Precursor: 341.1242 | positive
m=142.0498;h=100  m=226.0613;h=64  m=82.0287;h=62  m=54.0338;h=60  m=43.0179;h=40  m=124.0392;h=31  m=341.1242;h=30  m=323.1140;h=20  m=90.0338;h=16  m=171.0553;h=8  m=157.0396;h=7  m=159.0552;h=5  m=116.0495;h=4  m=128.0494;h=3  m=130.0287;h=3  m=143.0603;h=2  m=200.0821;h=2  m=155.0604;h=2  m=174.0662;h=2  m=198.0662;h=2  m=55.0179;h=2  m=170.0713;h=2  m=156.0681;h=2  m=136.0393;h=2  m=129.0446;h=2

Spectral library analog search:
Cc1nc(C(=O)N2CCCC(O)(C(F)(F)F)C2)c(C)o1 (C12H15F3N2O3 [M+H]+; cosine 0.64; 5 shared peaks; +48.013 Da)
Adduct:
[M+H]+
So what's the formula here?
C17H16N4O4
Identify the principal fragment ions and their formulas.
323.1140 C17H15N4O3+, 226.0613 C12H8N3O2+, 124.0392 C6H6NO2+, 82.0287 C4H4NO+, 54.0338 C3H4N+
Write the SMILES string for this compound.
Cc1noc(C)c1C(=O)Nc1cccc(-n2ncc(C(=O)O)c2C)c1
Instrument:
Orbitrap ID-X, MSn scans merged into one pseudo-MS2
Which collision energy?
stepped or merged NCE 20/30/40/45/60
